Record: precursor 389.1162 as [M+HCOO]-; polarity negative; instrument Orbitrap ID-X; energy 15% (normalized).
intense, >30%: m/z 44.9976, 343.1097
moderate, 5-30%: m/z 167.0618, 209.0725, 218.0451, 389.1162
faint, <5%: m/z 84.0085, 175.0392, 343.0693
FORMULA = C18H17FN2O4
SMILES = O=C(NCc1ccc(F)cc1)NCC(O)c1ccc(-c2ccco2)o1
